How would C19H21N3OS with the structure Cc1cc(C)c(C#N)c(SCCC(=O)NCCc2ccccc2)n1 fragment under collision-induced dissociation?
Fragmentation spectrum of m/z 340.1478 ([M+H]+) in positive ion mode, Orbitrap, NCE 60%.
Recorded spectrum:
55.0176 92
79.0539 27
105.0696 999
122.0963 101
131.0603 37
149.0710 67
165.0482 589
